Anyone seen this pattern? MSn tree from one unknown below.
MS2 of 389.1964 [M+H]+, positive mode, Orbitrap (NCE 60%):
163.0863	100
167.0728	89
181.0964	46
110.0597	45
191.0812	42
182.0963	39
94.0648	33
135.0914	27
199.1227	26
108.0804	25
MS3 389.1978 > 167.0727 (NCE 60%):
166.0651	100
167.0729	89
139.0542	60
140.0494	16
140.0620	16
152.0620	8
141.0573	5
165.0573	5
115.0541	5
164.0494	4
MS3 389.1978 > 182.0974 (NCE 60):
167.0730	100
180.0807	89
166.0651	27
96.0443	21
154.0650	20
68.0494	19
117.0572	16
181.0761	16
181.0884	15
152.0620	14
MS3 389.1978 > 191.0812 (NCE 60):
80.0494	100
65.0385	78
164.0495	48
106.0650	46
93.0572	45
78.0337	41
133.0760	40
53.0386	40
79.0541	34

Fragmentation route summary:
C23H25N4O2+ -(C11H16N3O2)-> C12H9N+
C23H25N4O2+ -(C10H13N3O2)-> C13H12N+
C23H25N4O2+ -(C13H14N2)-> C10H11N2O2+
- What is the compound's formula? C23H24N4O2
- Canonical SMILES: Cc1ccc(Cc2ccccn2)cc1NC(=O)c1cncc(N2CCOCC2)c1
